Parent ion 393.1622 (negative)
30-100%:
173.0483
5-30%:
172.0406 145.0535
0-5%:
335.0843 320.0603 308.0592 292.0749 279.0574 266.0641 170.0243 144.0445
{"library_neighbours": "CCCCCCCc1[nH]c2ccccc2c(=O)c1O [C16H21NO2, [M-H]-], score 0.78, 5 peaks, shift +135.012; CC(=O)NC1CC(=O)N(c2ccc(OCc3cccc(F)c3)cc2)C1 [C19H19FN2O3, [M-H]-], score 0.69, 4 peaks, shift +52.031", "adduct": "[M-H]-", "formula": "C23H23FN2O3", "fragments": "173.0483 C10H7NO2-, 172.0406 C10H6NO2-, 145.0535 C9H7NO-", "groups": "amide, methoxy, benzene ring, pyridine, aryl fluoride", "smiles": "COc1cccc2c(=O)c(C)c(C(=O)NC(c3ccc(F)cc3)C3CCC3)[nH]c12", "name": "N-[cyclobutyl(4-fluorophenyl)methyl]-8-methoxy-3-methyl-4-oxo-1,4-dihydroquinoline-2-carboxamide", "instrument": "Bruker timsTOF Pro 2", "collision_energy": "60 eV", "ccs": "198.8"}
